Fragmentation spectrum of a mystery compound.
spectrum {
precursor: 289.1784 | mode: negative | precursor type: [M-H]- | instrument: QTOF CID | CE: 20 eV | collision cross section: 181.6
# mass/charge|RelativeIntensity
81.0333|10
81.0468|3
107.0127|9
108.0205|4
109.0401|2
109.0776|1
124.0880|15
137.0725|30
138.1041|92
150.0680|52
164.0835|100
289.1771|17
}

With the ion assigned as [M-H]-, the free molecule has mass 289.1784 + 1.0073 = 290.1857.
Candidates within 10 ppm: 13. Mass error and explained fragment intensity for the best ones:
C16H25F3O -0.3 ppm, 89%
C14H22N6O +0.6 ppm, 100%
C18H26O3 -8.7 ppm, 89%
No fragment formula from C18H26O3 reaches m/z 137.0725, yet C14H22N6O explains it as C7H9N2O-.
Assigned: C14H22N6O; ppm error +0.6; rings + double bonds 7.
Proposed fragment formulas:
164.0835 C8H10N3O-, loss of C6H11N3
150.0680 C7H8N3O-, loss of C7H13N3
138.1041 C7H12N3-, loss of C7H9N3O
137.0725 C7H9N2O-, loss of C7H12N4
124.0880 C6H10N3-, loss of C8H11N3O
Structural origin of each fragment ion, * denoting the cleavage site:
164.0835 *C(=O)Nc1cnn(CC(C)C)c1
150.0680 *C(=O)Nc1c(C)nn(C)c1C
138.1041 *Nc1cnn(CC(C)C)c1
124.0880 *Nc1c(C)nn(C)c1C
The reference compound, Cc1nn(C)c(C)c1NC(=O)Nc1cnn(CC(C)C)c1, has the formula C14H22N6O.
Isomers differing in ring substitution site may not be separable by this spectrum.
